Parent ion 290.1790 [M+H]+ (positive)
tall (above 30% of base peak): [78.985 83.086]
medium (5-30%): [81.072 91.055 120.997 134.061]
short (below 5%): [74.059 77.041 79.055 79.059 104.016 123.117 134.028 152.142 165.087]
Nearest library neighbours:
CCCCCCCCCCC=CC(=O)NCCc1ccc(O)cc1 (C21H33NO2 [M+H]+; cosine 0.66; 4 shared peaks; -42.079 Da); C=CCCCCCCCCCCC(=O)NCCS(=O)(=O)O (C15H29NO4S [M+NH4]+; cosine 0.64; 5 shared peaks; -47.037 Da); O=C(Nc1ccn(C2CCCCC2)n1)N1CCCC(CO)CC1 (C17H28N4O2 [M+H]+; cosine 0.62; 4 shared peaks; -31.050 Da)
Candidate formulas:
C12H21F2N5O (+1.1 ppm), C14H25ClFN3 (-1.3 ppm), C14H27NO3S (+1.9 ppm), C12H24FN5S (-6.6 ppm), C14H24FNO4 (+9.6 ppm); 7 CHNOPSFCl formulas within 10 ppm
Determine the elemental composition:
C14H27NO3S
Annotate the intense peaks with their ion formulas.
134.028 C4H8NO2S+; 120.997 C3H5O3S+; 91.055 C7H7+; 83.086 C6H11+; 81.072 C6H9+; 78.985 CH3O2S+
Contained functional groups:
amide, sulfone
Annotation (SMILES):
CN(C(=O)CS(C)(=O)=O)C1CCC(C(C)(C)C)CC1
What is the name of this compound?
N-(4-tert-butylcyclohexyl)-2-methanesulfonyl-N-methylacetamide
MS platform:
Bruker timsTOF Pro 2
CE:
60 eV
CCS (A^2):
173.7
